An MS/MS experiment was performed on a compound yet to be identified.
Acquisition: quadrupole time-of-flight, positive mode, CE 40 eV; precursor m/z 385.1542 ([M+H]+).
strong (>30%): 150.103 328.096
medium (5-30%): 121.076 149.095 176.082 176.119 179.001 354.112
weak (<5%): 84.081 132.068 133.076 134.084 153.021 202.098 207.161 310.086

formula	C19H21ClN6O
smiles	CN1CCN(c2cc(CNC(=O)c3n[nH]c4ccc(Cl)cc34)ccn2)CC1
